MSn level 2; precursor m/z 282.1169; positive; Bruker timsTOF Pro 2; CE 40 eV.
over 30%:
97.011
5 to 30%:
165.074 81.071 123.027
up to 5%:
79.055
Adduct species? [M+H]+. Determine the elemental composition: C14H19NO3S. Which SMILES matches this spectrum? c1ccsc1C1(C(=O)NCCC(=O)O)CCCCC1.
